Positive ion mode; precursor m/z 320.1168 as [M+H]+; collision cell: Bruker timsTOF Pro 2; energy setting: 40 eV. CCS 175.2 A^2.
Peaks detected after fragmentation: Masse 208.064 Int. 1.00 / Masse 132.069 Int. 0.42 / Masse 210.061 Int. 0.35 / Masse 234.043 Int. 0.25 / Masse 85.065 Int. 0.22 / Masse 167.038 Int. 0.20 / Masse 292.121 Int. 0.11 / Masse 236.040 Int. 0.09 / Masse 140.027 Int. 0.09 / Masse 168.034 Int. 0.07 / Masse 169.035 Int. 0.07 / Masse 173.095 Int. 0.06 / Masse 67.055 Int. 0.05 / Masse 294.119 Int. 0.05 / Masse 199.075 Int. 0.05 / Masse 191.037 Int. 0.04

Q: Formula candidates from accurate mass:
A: C16H18ClN3O2 (+2.4 ppm), C11H18ClF4N3O (+6.5 ppm), C9H15ClFN9O (+7.2 ppm), C17H13N5O2 (+8.1 ppm); 54 CHNOPSFCl formulas within 10 ppm
Q: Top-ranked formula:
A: C16H18ClN3O2
Q: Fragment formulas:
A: 234.043 C11H9ClN3O+, 208.064 C10H11ClN3+, 85.065 C5H9O+
Q: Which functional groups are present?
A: amide, benzene ring, pyrazole, aryl chloride
Q: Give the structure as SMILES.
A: Cc1cc(NC(=O)C2CCCCO2)n(-c2ccc(Cl)cc2)n1
